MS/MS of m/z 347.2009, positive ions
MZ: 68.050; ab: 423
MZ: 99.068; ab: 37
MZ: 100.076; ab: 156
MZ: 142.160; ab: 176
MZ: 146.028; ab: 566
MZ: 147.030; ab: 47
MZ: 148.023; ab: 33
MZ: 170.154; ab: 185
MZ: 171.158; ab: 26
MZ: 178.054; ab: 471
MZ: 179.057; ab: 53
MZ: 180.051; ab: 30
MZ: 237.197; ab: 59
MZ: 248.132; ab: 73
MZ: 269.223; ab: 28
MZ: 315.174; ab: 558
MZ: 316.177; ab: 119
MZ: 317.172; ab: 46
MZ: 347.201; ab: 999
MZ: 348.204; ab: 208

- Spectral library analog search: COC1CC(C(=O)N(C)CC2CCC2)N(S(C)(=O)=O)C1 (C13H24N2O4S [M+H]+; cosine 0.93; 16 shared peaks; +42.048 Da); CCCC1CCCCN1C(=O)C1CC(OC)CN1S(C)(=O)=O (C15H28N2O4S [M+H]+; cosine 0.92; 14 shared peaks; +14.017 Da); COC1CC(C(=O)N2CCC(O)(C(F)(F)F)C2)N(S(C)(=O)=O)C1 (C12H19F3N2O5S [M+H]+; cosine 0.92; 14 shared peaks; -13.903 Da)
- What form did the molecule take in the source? [M+H]+
- What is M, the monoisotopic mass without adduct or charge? 346.1926
- Empirical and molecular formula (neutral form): C16H30N2O4S
- Formula, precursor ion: C16H31N2O4S+
- Assign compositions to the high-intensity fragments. 315.174 C15H27N2O3S+, 237.197 C14H25N2O+, 178.054 C6H12NO3S+, 170.154 C10H20NO+, 146.028 C5H8NO2S+, 142.160 C9H20N+, 100.076 C5H10NO+, 68.050 C4H6N+
- Best-matching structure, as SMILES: COC1CC(C(=O)N2CCCC(C(C)(C)C)C2)N(S(C)(=O)=O)C1
- Which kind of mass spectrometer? Bruker timsTOF Pro 2
- Energy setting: stepped 20/40/60 eV
- Collision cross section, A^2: 181.4
